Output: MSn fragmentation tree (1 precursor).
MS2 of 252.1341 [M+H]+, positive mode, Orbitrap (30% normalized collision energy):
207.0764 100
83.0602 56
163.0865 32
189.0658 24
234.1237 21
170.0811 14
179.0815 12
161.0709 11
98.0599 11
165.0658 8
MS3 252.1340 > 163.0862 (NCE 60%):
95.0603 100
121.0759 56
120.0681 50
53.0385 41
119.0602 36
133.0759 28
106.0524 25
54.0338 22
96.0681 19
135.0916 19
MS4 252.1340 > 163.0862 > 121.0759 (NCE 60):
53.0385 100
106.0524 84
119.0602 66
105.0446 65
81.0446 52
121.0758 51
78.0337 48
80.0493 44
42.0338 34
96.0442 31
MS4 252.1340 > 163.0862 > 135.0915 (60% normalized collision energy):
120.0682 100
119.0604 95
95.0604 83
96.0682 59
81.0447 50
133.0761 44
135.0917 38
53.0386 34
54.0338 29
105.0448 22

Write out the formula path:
C12H18N3O3+ -(C3H7NO2)-> C9H11N2O+ -(C2H2O)-> C7H9N2+
C12H18N3O3+ -(C3H7NO2)-> C9H11N2O+ -(CO)-> C8H11N2+
Formula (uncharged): C12H17N3O3. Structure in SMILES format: C1CC(=O)N(CC)C(c2nccn2C)C1C(=O)O.
